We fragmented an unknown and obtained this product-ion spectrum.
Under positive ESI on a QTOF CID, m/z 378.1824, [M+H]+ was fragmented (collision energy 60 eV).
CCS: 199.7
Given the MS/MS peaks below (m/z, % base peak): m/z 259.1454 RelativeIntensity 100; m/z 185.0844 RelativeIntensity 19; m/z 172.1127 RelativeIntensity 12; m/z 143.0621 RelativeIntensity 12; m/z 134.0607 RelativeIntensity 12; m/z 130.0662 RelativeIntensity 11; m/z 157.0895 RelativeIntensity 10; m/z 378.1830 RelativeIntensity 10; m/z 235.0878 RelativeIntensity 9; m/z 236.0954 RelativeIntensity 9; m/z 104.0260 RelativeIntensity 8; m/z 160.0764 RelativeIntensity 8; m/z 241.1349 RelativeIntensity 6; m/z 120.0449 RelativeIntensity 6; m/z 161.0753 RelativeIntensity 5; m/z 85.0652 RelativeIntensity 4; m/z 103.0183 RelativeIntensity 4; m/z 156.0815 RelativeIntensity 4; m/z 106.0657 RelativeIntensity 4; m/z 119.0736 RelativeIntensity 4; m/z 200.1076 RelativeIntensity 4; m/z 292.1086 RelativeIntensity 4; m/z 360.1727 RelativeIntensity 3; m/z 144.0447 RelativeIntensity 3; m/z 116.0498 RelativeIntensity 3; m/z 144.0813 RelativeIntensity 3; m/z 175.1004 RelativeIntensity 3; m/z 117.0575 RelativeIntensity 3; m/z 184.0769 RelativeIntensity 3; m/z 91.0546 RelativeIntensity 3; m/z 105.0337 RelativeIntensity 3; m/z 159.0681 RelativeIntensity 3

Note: [M+H]+ assumed; M = 378.1824 - 1.0073 = 377.1751 Da.
Mass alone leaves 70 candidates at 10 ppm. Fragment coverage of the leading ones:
C19H24FN3O4 +0.1 ppm, 91%
C15H23N9OS +1.3 ppm, 91%
C13H28N7O2PS -3.1 ppm, 93%
C22H23N3O3 +3.1 ppm, 94%
C12H21F2N9O3 +4.2 ppm, 92%
Result: C22H23N3O3 (+3.1 ppm, RDBE 13). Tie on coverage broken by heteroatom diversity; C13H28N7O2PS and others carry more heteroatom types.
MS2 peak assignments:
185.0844 C12H11NO+, loss of C10H13N2O2
172.1127 C12H14N+, loss of C10H10N2O3
143.0621 C9H7N2+, loss of C13H17NO3
134.0607 C8H8NO+, loss of C14H16N2O2
130.0662 C9H8N+, loss of C13H16N2O3
Annotation: Cc1nc2ccccc2c(=O)n1-c1ccc(C(=O)N2CCCC(C)(O)C2)cc1, C22H23N3O3
